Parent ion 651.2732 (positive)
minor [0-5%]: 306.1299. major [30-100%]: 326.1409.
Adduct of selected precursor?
[2M+H]+
neutral_monoisotopic_mass:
325.1326
What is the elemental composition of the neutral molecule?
C16H20FNO5
MS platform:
Bruker timsTOF Pro 2
Collision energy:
20 eV
Collision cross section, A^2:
236.3
